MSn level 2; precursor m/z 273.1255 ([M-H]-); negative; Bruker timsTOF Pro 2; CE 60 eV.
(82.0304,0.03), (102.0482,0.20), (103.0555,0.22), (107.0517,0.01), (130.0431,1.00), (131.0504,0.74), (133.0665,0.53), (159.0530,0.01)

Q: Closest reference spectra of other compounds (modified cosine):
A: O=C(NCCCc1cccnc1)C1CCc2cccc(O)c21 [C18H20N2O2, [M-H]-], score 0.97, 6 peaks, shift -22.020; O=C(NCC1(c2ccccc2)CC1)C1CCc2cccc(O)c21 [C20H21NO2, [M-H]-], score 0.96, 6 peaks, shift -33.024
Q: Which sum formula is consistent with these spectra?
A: C15H18N2O3
Q: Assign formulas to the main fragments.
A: 133.0665 C9H9O-, 131.0504 C9H7O-, 130.0431 C9H6O-, 103.0555 C8H7-, 102.0482 C8H6-
Q: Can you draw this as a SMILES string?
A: NC(=O)CC1CN(C(=O)C2CCc3cccc(O)c32)C1
